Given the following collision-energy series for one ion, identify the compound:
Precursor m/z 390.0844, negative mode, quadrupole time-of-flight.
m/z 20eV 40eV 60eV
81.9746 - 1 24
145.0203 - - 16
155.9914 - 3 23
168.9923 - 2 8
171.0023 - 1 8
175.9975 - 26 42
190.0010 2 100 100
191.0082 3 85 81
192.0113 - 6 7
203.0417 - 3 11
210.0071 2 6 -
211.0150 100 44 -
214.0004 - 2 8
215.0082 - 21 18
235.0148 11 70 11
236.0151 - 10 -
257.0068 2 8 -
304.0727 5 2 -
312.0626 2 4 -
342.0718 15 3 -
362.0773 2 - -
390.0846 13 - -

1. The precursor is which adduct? [M-H]-
2. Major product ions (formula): 211.0150 C9H5F2N2S-; 191.0082 C9H4FN2S-; 175.9975 C9H3FNS-; 155.9914 C9H2NS-; 81.9746 C3NS-
3. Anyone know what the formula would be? C17H15F2N5O2S
4. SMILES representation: CC1(Cn2cc(C(=O)Nc3nc(-c4cc(F)ccc4F)cs3)nn2)COC1
